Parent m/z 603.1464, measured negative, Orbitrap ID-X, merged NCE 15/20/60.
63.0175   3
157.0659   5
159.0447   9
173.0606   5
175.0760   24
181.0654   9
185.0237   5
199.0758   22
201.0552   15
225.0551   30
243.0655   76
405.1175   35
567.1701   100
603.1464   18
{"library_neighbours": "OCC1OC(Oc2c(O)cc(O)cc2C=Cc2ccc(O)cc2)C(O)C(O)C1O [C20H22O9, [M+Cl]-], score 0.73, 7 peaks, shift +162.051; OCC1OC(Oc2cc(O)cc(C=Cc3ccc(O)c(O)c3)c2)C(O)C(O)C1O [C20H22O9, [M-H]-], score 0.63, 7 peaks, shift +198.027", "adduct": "[M+Cl]-", "formula": "C26H32O14", "precursor_ion": "C26H32ClO14-", "fragments": "567.1701 C26H31O14-; 243.0655 C14H11O4-; 225.0551 C14H9O3-", "neutral_losses": "ClH (hydrogen chloride) to 567.1701", "class": "Stilbene glycosides", "np_class": "Shikimates and Phenylpropanoids / Stilbenoids", "groups": "phenol, alcohol, glycoside, benzene ring", "smiles": "OCC1OC(Oc2cc(O)cc(C=Cc3ccc(OC4OC(CO)C(O)C(O)C4O)cc3O)c2)C(O)C(O)C1O", "name": "Mulberroside A"}
